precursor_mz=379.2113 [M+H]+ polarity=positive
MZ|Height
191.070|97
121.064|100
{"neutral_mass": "378.2042", "formula": "C21H30O6", "precursor_ion": "C21H31O6+", "fragments": "191.070 C11H11O3+; 121.064 C8H9O+", "smiles": "CCCCCCCCCC(=CC1=C(C)C(=O)C(OC)=C(OC)C1=O)C(=O)O", "instrument": "Orbitrap ID-X", "collision_energy": "NCE 60%"}
